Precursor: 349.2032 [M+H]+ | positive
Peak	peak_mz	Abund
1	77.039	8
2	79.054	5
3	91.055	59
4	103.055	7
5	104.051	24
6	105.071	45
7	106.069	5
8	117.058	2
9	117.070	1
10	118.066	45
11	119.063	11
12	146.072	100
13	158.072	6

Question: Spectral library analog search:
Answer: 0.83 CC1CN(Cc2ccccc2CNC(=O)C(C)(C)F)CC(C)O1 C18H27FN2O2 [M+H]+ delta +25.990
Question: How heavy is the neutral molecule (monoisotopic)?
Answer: 348.1950
Question: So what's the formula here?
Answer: C21H24N4O
Question: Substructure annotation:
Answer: amide; benzene ring
Question: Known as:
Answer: N-(2,2-dimethyl-1-phenylpropyl)-2-(3-phenyl-1H-1,2,4-triazol-1-yl)acetamide
Question: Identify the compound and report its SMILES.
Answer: CC(C)(C)C(NC(=O)Cn1cnc(-c2ccccc2)n1)c1ccccc1
Question: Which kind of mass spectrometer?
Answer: Bruker timsTOF Pro 2
Question: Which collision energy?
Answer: 60 eV
Question: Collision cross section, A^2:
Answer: 196.4
